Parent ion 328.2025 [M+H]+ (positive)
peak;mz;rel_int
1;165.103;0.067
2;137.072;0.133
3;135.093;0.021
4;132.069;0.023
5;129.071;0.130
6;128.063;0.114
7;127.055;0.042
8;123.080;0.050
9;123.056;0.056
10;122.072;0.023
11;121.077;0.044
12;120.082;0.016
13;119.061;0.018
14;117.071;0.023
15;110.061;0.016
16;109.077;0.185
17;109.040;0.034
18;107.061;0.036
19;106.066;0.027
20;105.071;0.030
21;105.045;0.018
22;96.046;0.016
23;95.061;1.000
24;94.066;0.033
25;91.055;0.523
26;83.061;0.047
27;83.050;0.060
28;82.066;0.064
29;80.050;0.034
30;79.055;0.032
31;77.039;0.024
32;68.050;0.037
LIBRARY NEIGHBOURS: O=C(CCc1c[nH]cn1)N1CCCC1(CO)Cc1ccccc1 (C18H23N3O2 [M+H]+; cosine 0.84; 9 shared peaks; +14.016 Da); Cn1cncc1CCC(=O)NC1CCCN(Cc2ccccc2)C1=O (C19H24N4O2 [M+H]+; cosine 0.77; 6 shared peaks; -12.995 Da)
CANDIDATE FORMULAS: C11H27ClFN7O (+0.8 ppm), C19H25N3O2 (+1.7 ppm), C16H26FN3O3 (-1.8 ppm), C13H27F2N3O4 (-5.3 ppm), C12H30N3O5P (+8.9 ppm); 27 CHNOPSFCl formulas within 10 ppm
FORMULA: C19H25N3O2
FRAGMENTS: 137.072 C7H9N2O+; 129.071 C10H9+; 109.077 C6H9N2+; 95.061 C5H7N2+; 91.055 C7H7+
SMILES: Cn1cc(C2OCCCC2NC(=O)CCCc2ccccc2)cn1
INSTRUMENT: Bruker timsTOF Pro 2
COLLISION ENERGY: 60 eV
CCS: 173.1
